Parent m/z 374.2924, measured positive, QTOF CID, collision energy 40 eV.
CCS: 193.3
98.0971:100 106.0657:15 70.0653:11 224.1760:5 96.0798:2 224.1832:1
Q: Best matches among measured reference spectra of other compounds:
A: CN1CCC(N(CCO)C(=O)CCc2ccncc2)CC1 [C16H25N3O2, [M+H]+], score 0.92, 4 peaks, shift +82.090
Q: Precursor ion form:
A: [M+H]+
Q: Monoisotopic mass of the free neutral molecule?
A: 373.2842
Q: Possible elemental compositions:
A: C21H35N5O (+2.6 ppm), C16H35F4N5 (+6.1 ppm), C21H40FNOS (+9.8 ppm); 9 CHNOPSFCl formulas within 10 ppm
Q: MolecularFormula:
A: C21H35N5O
Q: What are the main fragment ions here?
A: 224.1760 C12H22N3O+; 106.0657 C7H8N+; 98.0971 C6H12N+; 70.0653 C4H8N+
Q: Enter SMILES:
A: CCN(C(=O)NC1CCN(C2CCN(C)CC2)CC1)C(C)c1cccnc1
